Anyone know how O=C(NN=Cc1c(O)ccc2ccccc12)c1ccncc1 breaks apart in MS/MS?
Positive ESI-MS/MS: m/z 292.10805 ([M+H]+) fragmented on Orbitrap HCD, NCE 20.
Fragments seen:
Dominant [>30%]: [292.10843 [C17H14N3O2+],148.05057 [C7H6N3O+]]
Intermediate [5-30%]: [123.05531 [C6H7N2O+],170.06023 [C11H8NO+],106.02875 [C6H4NO+],80.04943 [C5H6N+]]
Minor [<5%]: [171.06802 [C11H9NO+],121.03966 [C6H5N2O+]]
